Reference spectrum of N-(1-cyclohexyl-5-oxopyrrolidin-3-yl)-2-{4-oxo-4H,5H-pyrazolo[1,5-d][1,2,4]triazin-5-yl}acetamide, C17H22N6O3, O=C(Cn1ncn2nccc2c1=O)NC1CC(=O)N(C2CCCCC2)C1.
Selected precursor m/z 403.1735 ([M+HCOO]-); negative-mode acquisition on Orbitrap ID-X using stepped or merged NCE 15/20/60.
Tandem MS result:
41.9981=114,44.9977=279,67.0296=70,95.0245=34,110.0355=40,122.0355=550,135.0307=30,192.0521=135,330.1568=99,357.1674=1000
